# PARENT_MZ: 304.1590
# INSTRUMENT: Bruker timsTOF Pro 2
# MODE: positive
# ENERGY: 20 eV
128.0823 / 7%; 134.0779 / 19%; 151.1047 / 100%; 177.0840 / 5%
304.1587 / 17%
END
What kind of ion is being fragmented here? [M+H]+
Candidate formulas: C12H19F2N5O2 (+3.4 ppm), C9H23F2N5O2S (-7.7 ppm), C11H23F2NO6 (+7.8 ppm); 20 CHNOPSFCl formulas within 10 ppm
Write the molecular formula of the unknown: C12H19F2N5O2
If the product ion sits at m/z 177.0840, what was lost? C5H9N3O
functional_groups: methoxy, tertiary amine, urea, pyrrolidine, pyrazole
Molecular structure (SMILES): COc1nn(C)cc1NC(=O)NC1CCN(CC(F)F)C1
